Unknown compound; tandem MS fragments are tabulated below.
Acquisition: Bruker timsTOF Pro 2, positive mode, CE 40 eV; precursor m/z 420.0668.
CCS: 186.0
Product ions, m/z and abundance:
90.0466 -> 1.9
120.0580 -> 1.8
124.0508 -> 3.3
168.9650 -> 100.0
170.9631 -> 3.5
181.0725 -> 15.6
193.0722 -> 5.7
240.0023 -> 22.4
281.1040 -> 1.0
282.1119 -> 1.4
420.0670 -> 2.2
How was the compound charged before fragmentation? [M+H]+
Identify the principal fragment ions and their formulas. 240.0023 C10H11BrNO+; 193.0722 C8H9N4O2+; 181.0725 C7H9N4O2+; 168.9650 C7H6Br+
Propose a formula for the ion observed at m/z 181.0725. C7H9N4O2+
Determine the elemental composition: C17H18BrN5O3
Propose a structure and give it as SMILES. CN(Cc1ccc(Br)cc1)C(=O)Cn1cnc2c1c(=O)n(C)c(=O)n2C
